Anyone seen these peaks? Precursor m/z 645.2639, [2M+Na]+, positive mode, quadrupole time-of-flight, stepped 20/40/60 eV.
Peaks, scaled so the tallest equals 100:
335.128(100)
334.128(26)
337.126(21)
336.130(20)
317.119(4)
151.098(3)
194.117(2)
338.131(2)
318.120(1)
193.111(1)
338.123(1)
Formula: C16H17N5O2
Rdbe: 11
Groups: amide, nitrile, pyridine, piperidine
Smiles: Cc1cc(NC(=O)C2CCN(c3ccc(C#N)cn3)CC2)no1
